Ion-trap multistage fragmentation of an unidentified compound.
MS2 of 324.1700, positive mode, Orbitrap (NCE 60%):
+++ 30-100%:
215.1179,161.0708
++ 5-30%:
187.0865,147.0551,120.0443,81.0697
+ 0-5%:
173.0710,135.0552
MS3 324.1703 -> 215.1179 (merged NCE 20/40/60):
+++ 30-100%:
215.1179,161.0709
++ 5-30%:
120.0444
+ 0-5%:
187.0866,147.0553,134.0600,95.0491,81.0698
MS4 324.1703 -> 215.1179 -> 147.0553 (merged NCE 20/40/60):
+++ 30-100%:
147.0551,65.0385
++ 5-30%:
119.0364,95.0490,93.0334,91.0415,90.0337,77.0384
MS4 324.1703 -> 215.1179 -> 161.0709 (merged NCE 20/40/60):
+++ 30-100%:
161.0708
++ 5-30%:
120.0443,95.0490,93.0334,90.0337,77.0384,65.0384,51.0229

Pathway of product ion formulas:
C19H22N3O2+ -(C6H7NO)-> C13H15N2O+ -(C5H8)-> C8H7N2O+
C19H22N3O2+ -(C6H7NO)-> C13H15N2O+ -(C4H6)-> C9H9N2O+
- Ion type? [M+H]+
- Top-ranked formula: C19H21N3O2
- Compound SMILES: Cc1cc(OCC2CCCN(c3nc4ccccc4o3)C2)ccn1
